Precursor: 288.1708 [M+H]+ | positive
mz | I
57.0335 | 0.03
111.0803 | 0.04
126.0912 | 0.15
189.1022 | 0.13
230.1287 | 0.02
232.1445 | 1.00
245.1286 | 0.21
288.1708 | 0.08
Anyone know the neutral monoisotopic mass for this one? 287.1634
Formula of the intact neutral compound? C16H21N3O2
Give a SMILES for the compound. C1CN(C(=O)CC)CCN1CCOc1ccccc1C#N
Instrument: Orbitrap ID-X
CE: 30% (normalized)
